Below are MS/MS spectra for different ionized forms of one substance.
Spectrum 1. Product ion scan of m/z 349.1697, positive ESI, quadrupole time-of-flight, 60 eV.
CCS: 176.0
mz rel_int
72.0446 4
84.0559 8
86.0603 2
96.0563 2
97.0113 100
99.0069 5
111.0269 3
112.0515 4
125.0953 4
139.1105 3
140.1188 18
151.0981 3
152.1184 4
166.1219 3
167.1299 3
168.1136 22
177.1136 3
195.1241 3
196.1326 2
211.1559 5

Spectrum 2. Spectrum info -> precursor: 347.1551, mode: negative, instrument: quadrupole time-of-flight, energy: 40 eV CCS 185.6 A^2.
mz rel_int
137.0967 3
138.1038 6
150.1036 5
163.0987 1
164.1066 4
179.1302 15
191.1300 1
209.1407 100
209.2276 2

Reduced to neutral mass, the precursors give 348.1624 from 349.1697 as [M+H]+; 348.1624 from 347.1551 as [M-H]-.
Formula	C17H24N4O2S
Fragments	from the [M+H]+ precursor, 211.1559 C10H19N4O+, 168.1136 C8H14N3O+, 140.1188 C7H14N3+, 97.0113 C5H5S+, 84.0559 C3H6N3+
Smiles	CC(C)(C)c1n[nH]c(C2CN(C(=O)CCc3cccs3)CCO2)n1
